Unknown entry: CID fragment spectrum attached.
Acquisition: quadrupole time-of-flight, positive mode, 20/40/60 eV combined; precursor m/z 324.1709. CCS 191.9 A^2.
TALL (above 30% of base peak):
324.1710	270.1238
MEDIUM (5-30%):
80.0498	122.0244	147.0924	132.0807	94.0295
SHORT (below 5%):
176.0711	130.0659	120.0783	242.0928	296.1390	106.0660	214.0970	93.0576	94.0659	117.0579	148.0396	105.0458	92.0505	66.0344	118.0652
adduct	[M+H]+
formula	C19H21N3O2
smiles	C1CCN(C(=O)c2ccnc(OC3CCC3)c2)C1c1ccncc1
